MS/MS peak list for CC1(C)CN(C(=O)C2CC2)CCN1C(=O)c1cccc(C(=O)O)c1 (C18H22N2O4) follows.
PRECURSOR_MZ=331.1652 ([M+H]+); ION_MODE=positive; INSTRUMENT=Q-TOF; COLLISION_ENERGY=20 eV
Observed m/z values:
Strong: 192.066 [C10H10NO3+], 245.129 [C14H17N2O2+], 263.140 [C14H19N2O3+], 331.166 [C18H23N2O4+]. Medium: 98.097 [C6H12N+], 140.107 [C8H14NO+], 166.124 [C10H16NO+], 191.082 [C10H11N2O2+].
Collision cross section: 186.1
